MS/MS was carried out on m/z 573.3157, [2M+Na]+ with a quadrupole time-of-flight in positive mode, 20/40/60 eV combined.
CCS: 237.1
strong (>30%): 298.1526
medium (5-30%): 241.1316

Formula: C15H21N3O2
Fragments: 298.1526 C15H21N3NaO2+, 241.1316 C13H18N2NaO+
Smiles: O=C(NC)NC(C)(C)C(=O)Nc1ccc2c(c1)CCC2
Name: N-(2,3-dihydro-1H-inden-5-yl)-2-methyl-2-[(methylcarbamoyl)amino]propanamide
